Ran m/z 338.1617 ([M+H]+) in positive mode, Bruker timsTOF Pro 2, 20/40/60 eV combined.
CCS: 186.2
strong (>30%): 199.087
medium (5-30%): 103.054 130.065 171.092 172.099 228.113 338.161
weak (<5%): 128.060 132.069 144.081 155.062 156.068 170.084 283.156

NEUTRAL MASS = 337.1539
PRECURSOR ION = C18H20N5O2+
FRAGMENTS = 199.087 C12H11N2O+; 172.099 C11H12N2+; 171.092 C11H11N2+
FORMULA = C18H19N5O2
RDBE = 12
GROUPS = amide, benzene ring, pyrazole
SMILES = Cc1cc(C)n(-c2ccc(C(=O)NCc3nnc(C4CC4)o3)cc2)n1
